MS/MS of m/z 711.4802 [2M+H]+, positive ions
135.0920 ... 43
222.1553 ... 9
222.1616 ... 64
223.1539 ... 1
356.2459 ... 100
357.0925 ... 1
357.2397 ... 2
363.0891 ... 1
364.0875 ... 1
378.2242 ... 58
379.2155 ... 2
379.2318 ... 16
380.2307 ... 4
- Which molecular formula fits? C20H29N5O
- Ion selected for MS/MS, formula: C40H59N10O2+
- Annotated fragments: 356.2459 C20H30N5O+; 222.1616 C12H20N3O+; 135.0920 C8H11N2+
- Contained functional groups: amide; pyrazole
- What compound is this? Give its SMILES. CN(C(=O)c1cc(C2CC2)n(C(C)(C)C)n1)C1CCCc2c1cnn2C
- Instrument: Bruker timsTOF Pro 2
- CE: 20 eV
- CCS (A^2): 277.0
